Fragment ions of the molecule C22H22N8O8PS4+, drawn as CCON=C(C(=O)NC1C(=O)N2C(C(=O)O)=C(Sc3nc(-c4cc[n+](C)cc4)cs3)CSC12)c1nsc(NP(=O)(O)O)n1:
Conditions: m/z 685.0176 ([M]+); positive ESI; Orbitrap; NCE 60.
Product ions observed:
208.013:100 207.005:60[C9H7N2S2+] 209.020:35[C9H9N2S2+] 118.065:25 177.048:7[C9H9N2S+] 229.067:6 228.059:5 262.047:5 260.031:5[C12H10N3S2+] 273.040:3 150.037:3 190.056:3 176.040:3 230.075:2
